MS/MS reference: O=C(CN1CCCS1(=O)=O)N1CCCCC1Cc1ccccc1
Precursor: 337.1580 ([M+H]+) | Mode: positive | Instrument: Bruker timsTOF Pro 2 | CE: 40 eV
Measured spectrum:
134.0276 100
91.0546 9
117.0703 7
70.0651 6
136.0241 5
176.1435 2
